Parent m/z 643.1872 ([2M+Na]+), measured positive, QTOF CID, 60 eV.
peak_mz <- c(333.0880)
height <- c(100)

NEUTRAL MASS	310.0987
FORMULA	C14H18N2O4S
PRECURSOR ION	C28H36N4NaO8S2+
